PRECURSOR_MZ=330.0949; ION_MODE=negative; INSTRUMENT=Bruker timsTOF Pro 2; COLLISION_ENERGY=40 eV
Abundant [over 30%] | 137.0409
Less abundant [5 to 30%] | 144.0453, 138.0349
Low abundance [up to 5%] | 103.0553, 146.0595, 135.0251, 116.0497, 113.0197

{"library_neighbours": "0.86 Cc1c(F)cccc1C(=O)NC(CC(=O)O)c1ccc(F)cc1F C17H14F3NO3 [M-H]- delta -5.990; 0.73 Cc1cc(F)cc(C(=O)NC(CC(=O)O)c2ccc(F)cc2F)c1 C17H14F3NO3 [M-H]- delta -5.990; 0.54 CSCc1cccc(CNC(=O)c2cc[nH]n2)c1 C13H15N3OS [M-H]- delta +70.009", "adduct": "[M-H]-", "candidate_formulas": "C12H23ClFNO4S (+0.4 ppm), C18H15F2NO3 (+0.5 ppm), C13H18F5NOS (-2.3 ppm), C13H19ClFN5S (-3.6 ppm), C10H22FN3O4S2 (-4.2 ppm); 63 CHNOPSFCl formulas within 10 ppm", "formula": "C18H15F2NO3", "groups": "carboxylic acid; amide; benzene ring; aryl fluoride", "smiles": "O=C(O)CC(NC(=O)C1Cc2ccccc21)c1ccc(F)cc1F"}
